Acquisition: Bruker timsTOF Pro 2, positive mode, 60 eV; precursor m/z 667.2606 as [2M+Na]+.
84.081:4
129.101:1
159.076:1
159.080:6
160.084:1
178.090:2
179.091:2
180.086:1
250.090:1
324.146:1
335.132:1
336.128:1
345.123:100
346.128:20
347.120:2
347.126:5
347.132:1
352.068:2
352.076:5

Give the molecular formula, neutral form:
C16H22N2O3S
Interpreted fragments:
159.080 C11H11O+, 84.081 C5H10N+
Are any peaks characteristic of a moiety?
84.081 = tetrahydropyridinium (piperidine type)
Structure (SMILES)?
Cc1ccccc1C1CC1C(=O)N1CCCC(S(N)(=O)=O)C1
